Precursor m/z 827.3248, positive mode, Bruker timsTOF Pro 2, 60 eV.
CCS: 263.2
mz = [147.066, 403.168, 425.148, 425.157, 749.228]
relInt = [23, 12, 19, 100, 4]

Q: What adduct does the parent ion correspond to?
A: [2M+Na]+
Q: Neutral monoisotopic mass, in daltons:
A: 402.1667
Q: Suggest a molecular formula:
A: C21H21F3N4O
Q: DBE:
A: 12
Q: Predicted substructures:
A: amide; benzene ring; pyridine; pyrazole; trifluoromethyl
Q: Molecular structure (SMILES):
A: c1c(C(F)(F)F)cccc1C1(CNC(=O)Cn2ncc3cc(C)cnc32)CCC1
